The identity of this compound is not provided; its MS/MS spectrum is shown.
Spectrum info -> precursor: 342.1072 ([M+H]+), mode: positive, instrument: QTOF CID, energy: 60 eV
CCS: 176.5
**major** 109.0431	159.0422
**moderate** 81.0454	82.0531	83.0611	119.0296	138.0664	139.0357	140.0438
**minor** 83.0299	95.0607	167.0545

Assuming [M+H]+, what neutral mass results? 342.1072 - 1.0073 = 341.0999 Da.
Accurate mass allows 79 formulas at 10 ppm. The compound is C15H14F3N3O3 (+3.5 ppm, 9 rings plus double bonds).
Observed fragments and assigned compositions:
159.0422 C8H6F3+, loss of C7H9N3O3
139.0357 C8H5F2+, loss of C7H10FN3O3
138.0664 C6H8N3O+, loss of C9H7F3O2
119.0296 C8H4F+, loss of C7H11F2N3O3
109.0431 C7H6F+, loss of C8H9F2N3O3
83.0611 C4H7N2+, loss of C11H8F3NO3
82.0531 C4H6N2+, loss of C11H9F3NO3
Substructures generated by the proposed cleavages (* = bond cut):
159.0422 *Cc1ccc(C(F)(F)F)cc1
83.0611 *c1ccnn1C
82.0531 *c1ccnn1C
Assigned: 2-[1-(1-methyl-1H-pyrazol-5-yl)-N-{[4-(trifluoromethyl)phenyl]methyl}formamido]acetic acid / C15H14F3N3O3 / Cn1nccc1C(=O)N(CC(=O)O)Cc1ccc(C(F)(F)F)cc1
